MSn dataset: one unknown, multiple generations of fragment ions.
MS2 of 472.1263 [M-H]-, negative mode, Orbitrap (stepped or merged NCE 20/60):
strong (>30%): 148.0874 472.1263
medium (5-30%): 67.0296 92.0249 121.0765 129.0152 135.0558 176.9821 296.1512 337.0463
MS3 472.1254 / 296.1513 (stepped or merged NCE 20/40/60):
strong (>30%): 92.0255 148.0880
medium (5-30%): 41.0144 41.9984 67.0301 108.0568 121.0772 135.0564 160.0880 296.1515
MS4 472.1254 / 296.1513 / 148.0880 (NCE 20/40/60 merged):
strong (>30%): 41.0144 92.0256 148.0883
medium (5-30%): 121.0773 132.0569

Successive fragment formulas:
C22H20F2N5O3S-, minus C6H2F2O2S gives C16H18N5O-, minus C8H8N2O gives C8H10N3-
1. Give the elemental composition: C22H21F2N5O3S
2. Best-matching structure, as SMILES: Nc1nccc(C2CCCN(C(=O)c3cccc(NS(=O)(=O)c4ccc(F)c(F)c4)c3)C2)n1
